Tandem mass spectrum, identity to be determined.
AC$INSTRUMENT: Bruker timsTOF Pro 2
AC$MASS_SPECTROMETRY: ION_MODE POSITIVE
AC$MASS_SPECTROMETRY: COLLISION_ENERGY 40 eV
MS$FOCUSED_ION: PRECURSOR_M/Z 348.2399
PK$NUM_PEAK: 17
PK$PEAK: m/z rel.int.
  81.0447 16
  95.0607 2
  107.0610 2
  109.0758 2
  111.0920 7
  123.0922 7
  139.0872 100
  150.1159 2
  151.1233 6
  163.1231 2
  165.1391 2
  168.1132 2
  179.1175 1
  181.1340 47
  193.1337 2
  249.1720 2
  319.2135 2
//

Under [M+H]+, neutral M equals 348.2399 - 1.0073 = 347.2326 Da.
10 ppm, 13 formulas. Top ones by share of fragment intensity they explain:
C18H29N5O2 +1.4 ppm, 100%
C15H30FN5O3 -1.9 ppm, 96%
C16H34N3O3P -3.3 ppm, 96%
C15H33N5O2S -8.3 ppm, 95%
C16H28F3N5 +8.5 ppm, 51%
The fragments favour C18H29N5O2 (+1.4 ppm; RDBE 7).
With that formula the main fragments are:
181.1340 C10H17N2O+, loss of C8H13N3O
151.1233 C9H15N2+, loss of C9H15N3O2
139.0872 C7H11N2O+, loss of C11H19N3O
123.0922 C7H11N2+, loss of C11H19N3O2
111.0920 C6H11N2+, loss of C12H19N3O2
81.0447 C4H5N2+, loss of C14H25N3O2
Which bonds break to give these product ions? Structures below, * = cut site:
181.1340 *C1CCOC1c1c(C)nn(C)c1C
139.0872 *Cc1cnn(CCOC)c1
123.0922 *C(*)c1c(C)nn(C)c1C
111.0920 *c1c(C)nn(C)c1C
The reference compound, COCCn1cc(CNCC2CCOC2c2c(C)nn(C)c2C)cn1, has the formula C18H29N5O2.
WARNING: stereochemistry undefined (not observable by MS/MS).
